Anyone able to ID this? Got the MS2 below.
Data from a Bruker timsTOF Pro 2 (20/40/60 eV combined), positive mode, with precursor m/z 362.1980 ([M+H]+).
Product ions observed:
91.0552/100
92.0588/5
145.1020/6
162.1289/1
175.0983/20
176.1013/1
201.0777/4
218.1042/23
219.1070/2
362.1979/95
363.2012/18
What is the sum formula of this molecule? C21H23N5O. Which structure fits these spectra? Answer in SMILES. O=C(NCC1(c2ccccc2)CCC1)Nc1ncn(Cc2ccccc2)n1.
